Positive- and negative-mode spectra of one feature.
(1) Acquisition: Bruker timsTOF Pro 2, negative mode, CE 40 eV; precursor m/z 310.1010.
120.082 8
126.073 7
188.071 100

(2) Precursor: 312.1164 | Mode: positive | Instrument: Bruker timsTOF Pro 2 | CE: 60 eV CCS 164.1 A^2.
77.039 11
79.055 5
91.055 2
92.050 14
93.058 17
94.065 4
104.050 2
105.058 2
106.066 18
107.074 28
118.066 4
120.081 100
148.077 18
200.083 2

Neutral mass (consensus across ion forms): 311.1083 from 310.1010 as [M-H]-, 311.1091 from 312.1164 as [M+H]+
Question: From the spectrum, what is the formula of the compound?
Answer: C14H15F2N3O3
Question: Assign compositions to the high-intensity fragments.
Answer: from the [M-H]- precursor, 120.082 C8H10N-
Question: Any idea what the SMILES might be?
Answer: Cc1cncc(CCC(=O)Nc2c(OC(F)F)noc2C)c1
Question: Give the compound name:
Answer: N-[3-(difluoromethoxy)-5-methyl-1,2-oxazol-4-yl]-3-(5-methylpyridin-3-yl)propanamide
